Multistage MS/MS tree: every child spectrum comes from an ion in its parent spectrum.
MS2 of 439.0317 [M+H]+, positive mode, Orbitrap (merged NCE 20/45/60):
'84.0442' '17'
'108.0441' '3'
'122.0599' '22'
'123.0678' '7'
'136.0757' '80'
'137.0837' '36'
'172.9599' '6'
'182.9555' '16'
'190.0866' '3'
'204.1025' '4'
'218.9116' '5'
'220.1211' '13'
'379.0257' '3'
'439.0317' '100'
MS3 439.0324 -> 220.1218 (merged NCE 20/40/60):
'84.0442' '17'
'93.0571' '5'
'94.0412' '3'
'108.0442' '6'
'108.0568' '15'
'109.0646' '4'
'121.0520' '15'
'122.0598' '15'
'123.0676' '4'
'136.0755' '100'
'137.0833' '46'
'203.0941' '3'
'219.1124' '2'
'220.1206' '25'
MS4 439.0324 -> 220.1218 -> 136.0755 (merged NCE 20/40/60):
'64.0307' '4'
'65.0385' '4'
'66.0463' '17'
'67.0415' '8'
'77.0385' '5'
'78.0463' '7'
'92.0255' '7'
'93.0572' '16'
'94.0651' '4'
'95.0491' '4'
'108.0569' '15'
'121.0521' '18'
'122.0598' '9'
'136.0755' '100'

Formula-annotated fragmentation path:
C18H20BrN2O4S+ -(C6H4BrO2S)-> C12H16N2O2+ -(C4H6NO)-> C8H10NO+
FORMULA: C18H19BrN2O4S
SMILES: COc1ccc(N2CC(CNS(=O)(=O)c3ccc(Br)cc3)CC2=O)cc1
